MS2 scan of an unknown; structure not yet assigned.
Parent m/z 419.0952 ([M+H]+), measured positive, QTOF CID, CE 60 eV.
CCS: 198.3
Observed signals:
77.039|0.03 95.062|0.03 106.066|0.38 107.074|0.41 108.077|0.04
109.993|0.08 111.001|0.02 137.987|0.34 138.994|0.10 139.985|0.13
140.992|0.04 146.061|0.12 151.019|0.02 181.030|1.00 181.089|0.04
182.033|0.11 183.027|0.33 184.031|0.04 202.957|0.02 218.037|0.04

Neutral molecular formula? C19H19ClN4O3S. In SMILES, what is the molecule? n1cccn1CCNC(=O)c1cc(S(=O)(=O)N(C)c2ccccc2)ccc1Cl.
